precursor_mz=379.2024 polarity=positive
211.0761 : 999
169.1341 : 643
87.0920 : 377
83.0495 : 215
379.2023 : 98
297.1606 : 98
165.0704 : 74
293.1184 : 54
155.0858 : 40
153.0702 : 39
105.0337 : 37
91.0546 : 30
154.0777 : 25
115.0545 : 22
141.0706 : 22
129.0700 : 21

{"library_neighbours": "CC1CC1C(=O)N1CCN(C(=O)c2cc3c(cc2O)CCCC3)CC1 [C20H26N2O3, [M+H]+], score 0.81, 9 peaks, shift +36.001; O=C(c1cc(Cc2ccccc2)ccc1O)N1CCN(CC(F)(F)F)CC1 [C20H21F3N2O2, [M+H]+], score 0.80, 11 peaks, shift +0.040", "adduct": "[M+H]+", "formula": "C23H26N2O3", "fragments": "211.0761 C14H11O2+, 169.1341 C9H17N2O+, 87.0920 C4H11N2+", "diagnostic_ions": "105.0337 = benzoyl, 91.0546 = benzyl/tropylium", "groups": "amide, phenol, benzene ring, piperazine", "smiles": "C1CN(C(=O)c2cc(Cc3ccccc3)ccc2O)CCN1C(=O)C1CC1C", "instrument": "Bruker timsTOF Pro 2", "collision_energy": "20/40/60 eV combined", "ccs": "195.7"}
